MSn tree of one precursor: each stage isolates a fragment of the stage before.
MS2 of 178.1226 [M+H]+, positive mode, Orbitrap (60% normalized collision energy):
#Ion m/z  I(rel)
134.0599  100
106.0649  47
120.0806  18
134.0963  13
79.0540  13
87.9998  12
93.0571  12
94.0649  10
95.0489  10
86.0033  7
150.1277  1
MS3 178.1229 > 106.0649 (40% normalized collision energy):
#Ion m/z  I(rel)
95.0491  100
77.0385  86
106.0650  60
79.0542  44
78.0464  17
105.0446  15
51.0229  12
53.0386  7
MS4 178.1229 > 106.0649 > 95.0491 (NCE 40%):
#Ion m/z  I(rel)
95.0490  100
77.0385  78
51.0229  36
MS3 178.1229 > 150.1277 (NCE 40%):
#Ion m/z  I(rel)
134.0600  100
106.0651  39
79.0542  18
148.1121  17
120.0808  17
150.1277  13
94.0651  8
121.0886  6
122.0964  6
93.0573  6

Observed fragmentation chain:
C11H16NO+ -(C4H8O)-> C7H8N+
C11H16NO+ -(CO)-> C10H16N+
formula	C11H15NO
class	Benzoyl derivatives
name	4-(Diethylamino)benzaldehyde
smiles	c1cc(C=O)ccc1N(CC)CC
